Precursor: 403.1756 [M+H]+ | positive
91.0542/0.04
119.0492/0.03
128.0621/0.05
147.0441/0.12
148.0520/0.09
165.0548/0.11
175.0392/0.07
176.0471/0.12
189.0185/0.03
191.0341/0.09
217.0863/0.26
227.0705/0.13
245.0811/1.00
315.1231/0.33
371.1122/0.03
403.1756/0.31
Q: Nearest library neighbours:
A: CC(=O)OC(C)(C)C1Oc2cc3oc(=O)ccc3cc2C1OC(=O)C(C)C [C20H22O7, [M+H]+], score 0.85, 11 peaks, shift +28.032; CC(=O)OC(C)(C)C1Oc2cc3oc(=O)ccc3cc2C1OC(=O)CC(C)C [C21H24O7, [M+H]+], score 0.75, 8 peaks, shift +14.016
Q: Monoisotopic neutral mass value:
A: 402.1679
Q: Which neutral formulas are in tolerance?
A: C22H26O7 (+1.2 ppm), C19H27FO8 (-1.7 ppm), C11H19F5N10O (+4.9 ppm); 66 CHNOPSFCl formulas within 5 ppm
Q: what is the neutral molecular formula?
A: C22H26O7
Q: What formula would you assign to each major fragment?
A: 315.1231 C18H19O5+, 245.0811 C14H13O4+, 227.0705 C14H11O3+, 217.0863 C13H13O3+, 176.0471 C10H8O3+
Q: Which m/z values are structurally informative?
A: 91.0542 = benzyl/tropylium
Q: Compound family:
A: Coumarins and derivatives / Furanocoumarins
Q: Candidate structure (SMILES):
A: CC(C)C(=O)OC1c2cc3ccc(=O)oc3cc2OC1C(C)(C)OC(=O)C(C)C
Q: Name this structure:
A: [2-[2-(2-methylpropanoyloxy)propan-2-yl]-7-oxo-2,3-dihydrofuro[3,2-g]chromen-3-yl] 2-methylpropanoate
Q: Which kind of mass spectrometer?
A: Orbitrap ID-X, MSn scans merged into one pseudo-MS2
Q: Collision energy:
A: NCE 20/30/40/60 merged
